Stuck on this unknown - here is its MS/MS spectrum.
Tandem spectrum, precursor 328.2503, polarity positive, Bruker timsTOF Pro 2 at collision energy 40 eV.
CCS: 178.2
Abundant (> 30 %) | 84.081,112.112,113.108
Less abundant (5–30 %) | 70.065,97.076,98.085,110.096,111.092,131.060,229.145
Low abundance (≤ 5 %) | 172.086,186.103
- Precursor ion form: [M+H]+
- PRECURSOR_FORMULA: C19H30N5+
- Annotate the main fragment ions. 113.108 C6H13N2+, 112.112 C7H14N+, 98.085 C5H10N2+, 84.081 C5H10N+, 70.065 C4H8N+
- Deduce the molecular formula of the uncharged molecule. C19H29N5
- What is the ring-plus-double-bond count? 8
- Substructure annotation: tertiary amine, benzene ring, piperazine, pyrrolidine, imidazole
- What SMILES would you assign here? CN1CCCC1CCN1CCN(Cc2nc3ccccc3[nH]2)CC1
